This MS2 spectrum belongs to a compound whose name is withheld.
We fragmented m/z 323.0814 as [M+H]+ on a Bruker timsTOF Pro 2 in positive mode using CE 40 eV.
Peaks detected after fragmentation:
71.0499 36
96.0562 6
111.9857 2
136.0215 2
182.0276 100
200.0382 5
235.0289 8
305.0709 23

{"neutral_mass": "322.0736", "precursor_ion": "C13H15N4O4S+", "fragments": "305.0709 C13H13N4O3S+; 182.0276 C8H8NO2S+; 71.0499 C4H7O+", "neutral_losses": "H2O (water) to 305.0709", "formula": "C13H14N4O4S", "rdbe": "9", "groups": "carboxylic acid; amide; pyrazole; thiazole", "smiles": "n1(CC(=O)O)ccc(NC(=O)c2csc(C3CCCO3)n2)n1"}
